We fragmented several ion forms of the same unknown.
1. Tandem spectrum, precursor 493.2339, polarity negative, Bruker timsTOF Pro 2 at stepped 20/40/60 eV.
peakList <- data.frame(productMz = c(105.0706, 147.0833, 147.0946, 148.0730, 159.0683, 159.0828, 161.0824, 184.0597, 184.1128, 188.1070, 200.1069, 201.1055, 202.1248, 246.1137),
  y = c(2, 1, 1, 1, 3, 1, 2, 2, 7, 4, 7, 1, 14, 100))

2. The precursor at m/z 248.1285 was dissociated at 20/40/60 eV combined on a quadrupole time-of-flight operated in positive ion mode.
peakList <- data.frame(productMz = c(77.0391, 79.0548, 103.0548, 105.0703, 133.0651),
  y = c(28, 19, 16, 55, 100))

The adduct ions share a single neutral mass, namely 247.1206 from 493.2339 as [2M-H]-, 247.1212 from 248.1285 as [M+H]+.
Formula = C14H17NO3
Fragments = from the [2M-H]- precursor, 246.1137 C14H16NO3-; 202.1248 C13H16NO-; 200.1069 C13H14NO-; 188.1070 C12H14NO-; 184.1128 C13H14N-
Smiles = c1(C)cc(C)cc(C(=O)N(CC=C)CC(=O)O)c1
